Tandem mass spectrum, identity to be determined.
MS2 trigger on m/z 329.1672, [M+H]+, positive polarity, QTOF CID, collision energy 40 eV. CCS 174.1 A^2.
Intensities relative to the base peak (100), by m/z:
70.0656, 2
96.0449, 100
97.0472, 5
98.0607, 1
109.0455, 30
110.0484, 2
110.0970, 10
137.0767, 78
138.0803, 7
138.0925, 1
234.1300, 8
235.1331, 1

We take [M+H]+, so the intact neutral weighs 329.1672 - 1.0073 = 328.1599 Da.
Accurate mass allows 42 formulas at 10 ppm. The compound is C19H21FN2O2 (+3.7 ppm, 10 rings plus double bonds).
Fragment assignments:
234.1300 C14H17FNO+, loss of C5H5NO
137.0767 C9H10F+, loss of C10H12N2O2
110.0970 C7H12N+, loss of C12H10FNO2
109.0455 C7H6F+, loss of C12H16N2O2; fluorobenzyl
96.0449 C5H6NO+, loss of C14H16FNO
Observed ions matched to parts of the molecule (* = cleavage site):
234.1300 *C1CCN(C(=O)C(C)(C)c2ccc(F)cc2)C1
137.0767 *C(C)(C)c1ccc(F)cc1
96.0449 *Oc1cccnc1
Annotation: CC(C)(C(=O)N1CCC(Oc2cccnc2)C1)c1ccc(F)cc1, C19H21FN2O2
